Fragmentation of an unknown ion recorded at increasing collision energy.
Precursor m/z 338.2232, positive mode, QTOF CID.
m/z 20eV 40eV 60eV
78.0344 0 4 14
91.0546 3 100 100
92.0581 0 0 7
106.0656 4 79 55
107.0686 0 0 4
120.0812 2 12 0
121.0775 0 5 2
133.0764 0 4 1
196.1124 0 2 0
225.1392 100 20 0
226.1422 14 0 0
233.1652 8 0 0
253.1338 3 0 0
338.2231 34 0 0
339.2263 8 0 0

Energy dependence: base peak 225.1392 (C15H17N2+) at low CE -> 91.0546 (C7H7+) at high CE.
Question: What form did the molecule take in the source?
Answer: [M+H]+
Question: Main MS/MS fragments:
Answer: 225.1392 C15H17N2+, 120.0812 C8H10N+, 106.0656 C7H8N+, 91.0546 C7H7+, 78.0344 C5H4N+
Question: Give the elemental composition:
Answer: C21H27N3O
Question: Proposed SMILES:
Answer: CC(c1ccccn1)N(CC(=O)NC1CCCC1)Cc1ccccc1
